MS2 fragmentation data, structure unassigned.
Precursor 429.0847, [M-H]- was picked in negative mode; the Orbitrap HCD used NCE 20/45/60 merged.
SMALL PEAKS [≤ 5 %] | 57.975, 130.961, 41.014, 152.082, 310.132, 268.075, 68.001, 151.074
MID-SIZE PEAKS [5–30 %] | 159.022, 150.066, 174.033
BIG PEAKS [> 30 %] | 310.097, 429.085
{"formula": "C15H22N6O3S3", "smiles": "CCSc1nnc(NC(=O)C2CCN(S(=O)(=O)c3cn(CC)cn3)CC2)s1", "name": "1-[(1-ETHYL-1H-IMIDAZOL-4-YL)SULFONYL]-N-[5-(ETHYLSULFANYL)-1,3,4-THIADIAZOL-2-YL]PIPERIDINE-4-CARBOXAMIDE"}
